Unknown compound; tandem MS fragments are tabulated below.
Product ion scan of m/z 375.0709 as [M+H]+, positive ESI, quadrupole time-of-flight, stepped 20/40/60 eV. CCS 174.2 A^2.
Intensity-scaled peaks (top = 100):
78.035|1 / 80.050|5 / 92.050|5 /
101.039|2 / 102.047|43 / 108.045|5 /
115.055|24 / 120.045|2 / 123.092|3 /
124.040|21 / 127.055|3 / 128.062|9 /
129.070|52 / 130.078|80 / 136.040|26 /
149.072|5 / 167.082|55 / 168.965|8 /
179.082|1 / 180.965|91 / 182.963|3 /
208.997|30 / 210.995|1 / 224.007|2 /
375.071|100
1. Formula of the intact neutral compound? C18H19BrN2O2
2. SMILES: CN(Cc1ncccc1C(=O)O)CC1(c2ccc(Br)cc2)CC1
